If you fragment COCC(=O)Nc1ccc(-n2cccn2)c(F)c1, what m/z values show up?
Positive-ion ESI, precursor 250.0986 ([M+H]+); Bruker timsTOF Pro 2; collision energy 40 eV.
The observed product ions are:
above 30% of base peak: 190.0781 162.0588 163.0669 135.0483. 5-30%: 136.0555 149.0515 161.0515 143.0606 142.0526 116.0495 178.0770 177.0700 122.0401 150.0583 170.0712.
